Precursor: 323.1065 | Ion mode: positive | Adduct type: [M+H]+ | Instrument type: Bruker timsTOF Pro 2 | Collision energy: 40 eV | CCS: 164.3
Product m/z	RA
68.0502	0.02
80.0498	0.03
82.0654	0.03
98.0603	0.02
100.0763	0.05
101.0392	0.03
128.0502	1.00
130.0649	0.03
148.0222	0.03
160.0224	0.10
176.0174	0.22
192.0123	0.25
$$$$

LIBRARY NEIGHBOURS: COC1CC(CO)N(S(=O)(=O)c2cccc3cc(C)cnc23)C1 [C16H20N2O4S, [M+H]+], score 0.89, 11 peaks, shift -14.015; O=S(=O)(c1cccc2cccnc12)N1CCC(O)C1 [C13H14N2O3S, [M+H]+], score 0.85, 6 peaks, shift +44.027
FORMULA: C15H18N2O4S
SMILES: COC1CC(CO)N(S(=O)(=O)c2cccc3cccnc23)C1
